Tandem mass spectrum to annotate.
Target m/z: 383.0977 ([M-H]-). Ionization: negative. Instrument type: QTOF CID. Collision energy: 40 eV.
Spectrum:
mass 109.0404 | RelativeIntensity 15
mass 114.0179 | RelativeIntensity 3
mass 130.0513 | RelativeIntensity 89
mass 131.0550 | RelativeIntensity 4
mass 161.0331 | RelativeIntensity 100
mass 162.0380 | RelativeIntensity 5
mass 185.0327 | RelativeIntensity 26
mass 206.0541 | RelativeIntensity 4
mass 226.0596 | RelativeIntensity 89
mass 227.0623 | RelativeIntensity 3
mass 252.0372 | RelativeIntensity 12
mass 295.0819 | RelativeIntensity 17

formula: C16H15F3N4O4
smiles: Cc1c(C(=O)N2CCOC(C(=O)O)C2)cnn1-c1ccc(C(F)(F)F)cn1
